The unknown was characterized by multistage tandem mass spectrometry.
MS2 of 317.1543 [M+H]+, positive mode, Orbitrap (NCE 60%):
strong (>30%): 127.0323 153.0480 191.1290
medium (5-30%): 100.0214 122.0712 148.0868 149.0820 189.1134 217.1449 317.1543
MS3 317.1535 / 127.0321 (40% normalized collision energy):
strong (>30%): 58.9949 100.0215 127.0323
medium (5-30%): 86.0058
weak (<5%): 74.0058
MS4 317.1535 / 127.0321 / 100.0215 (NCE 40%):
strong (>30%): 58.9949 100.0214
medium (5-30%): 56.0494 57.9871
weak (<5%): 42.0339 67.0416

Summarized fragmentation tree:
C15H21N6S+, minus C10H14N4 gives C5H7N2S+, minus CHN gives C4H6NS+
formula	C15H20N6S
smiles	c1cc(N2CCN(c3nccs3)CC2)nc(N2CCCC2)n1
name	2-(pyrrolidin-1-yl)-4-[4-(1,3-thiazol-2-yl)piperazin-1-yl]pyrimidine
